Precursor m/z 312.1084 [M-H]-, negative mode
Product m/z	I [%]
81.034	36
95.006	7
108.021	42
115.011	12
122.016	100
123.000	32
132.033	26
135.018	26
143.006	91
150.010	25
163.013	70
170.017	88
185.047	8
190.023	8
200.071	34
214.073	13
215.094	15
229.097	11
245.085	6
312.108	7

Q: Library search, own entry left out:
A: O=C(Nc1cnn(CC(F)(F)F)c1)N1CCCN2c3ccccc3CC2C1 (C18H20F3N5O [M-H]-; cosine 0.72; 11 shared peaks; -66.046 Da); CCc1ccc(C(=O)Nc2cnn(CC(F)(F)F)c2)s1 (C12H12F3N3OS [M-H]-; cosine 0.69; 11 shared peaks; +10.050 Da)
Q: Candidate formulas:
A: C9H20ClN5O5 (+1.2 ppm), C13H14F3N5O (+2.0 ppm), C12H25Cl2N3S (+3.4 ppm); 37 CHNOPSFCl formulas within 10 ppm
Q: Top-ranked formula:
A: C13H14F3N5O
Q: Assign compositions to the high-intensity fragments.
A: 170.017 C6H2F2N3O-, 122.016 C5HFN3-, 108.021 C4H2N3O-
Q: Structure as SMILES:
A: CN(C)c1ncccc1C(=O)Nc1cnn(CC(F)(F)F)c1
Q: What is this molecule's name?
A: 2-(dimethylamino)-N-[1-(2,2,2-trifluoroethyl)-1H-pyrazol-4-yl]pyridine-3-carboxamide
Q: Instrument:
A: Bruker timsTOF Pro 2
Q: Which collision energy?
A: 40 eV
Q: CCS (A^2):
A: 171.5
